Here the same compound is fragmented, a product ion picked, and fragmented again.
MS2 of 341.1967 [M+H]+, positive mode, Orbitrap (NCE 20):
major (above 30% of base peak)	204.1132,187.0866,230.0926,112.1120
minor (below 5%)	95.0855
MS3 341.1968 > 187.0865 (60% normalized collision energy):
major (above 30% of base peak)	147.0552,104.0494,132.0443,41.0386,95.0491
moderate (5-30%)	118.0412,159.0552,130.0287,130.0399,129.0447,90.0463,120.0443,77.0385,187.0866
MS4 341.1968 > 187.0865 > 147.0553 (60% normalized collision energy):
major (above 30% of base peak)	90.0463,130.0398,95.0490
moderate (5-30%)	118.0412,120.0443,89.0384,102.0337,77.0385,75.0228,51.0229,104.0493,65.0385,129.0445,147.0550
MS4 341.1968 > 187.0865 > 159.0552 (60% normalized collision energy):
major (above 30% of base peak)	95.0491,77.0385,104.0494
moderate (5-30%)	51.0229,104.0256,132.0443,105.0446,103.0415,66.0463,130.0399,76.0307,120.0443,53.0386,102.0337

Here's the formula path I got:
C19H25N4O2+ -(C8H14N2O)-> C11H11N2O+ -(C3H4)-> C8H7N2O+
C19H25N4O2+ -(C8H14N2O)-> C11H11N2O+ -(C2H4)-> C9H7N2O+
formula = C19H24N4O2
smiles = CC(Cn1ncc2ccccc2c1=O)NC(=O)NC1CC2CCC1C2
